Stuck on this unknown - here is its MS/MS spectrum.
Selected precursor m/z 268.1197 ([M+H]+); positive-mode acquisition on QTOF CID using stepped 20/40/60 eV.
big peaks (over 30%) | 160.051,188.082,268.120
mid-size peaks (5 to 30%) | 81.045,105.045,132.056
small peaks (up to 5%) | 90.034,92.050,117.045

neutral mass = 267.1120
precursor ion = C14H14N5O+
fragments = 188.082 C10H10N3O+, 160.051 C8H6N3O+, 132.056 C7H6N3+, 117.045 C7H5N2+, 81.045 C4H5N2+
formula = C14H13N5O
rdbe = 11
groups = amide, benzene ring, imidazole, pyrimidine
smiles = CCn1c(NC(=O)c2ccncn2)nc2ccccc21
